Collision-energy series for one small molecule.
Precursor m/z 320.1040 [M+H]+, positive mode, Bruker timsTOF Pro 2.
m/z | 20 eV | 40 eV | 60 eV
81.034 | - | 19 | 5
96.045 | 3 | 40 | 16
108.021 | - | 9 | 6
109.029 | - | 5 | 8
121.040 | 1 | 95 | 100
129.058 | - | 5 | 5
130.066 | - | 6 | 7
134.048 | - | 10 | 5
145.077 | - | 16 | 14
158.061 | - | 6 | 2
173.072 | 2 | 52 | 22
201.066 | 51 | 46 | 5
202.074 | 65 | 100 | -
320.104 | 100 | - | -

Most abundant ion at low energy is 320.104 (C18H14N3O3+); at high energy it is 121.040 (C6H5N2O+).
Fragments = 202.074 C11H10N2O2+, 201.066 C11H9N2O2+, 173.072 C10H9N2O+, 145.077 C9H9N2+, 121.040 C6H5N2O+, 96.045 C5H6NO+, 81.034 C5H5O+
Formula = C18H13N3O3
Smiles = N#Cc1cccc(OCc2ccoc2C(=O)Nc2ccncc2)c1
